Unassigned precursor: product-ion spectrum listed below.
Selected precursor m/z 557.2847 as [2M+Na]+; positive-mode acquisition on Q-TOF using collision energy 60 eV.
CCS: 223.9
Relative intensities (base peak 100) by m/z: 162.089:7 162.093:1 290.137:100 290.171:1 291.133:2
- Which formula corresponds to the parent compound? C14H21NO4
- Which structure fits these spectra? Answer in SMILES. O=C(O)CCCCC(=O)N1CC2C3CCC(O3)C2C1
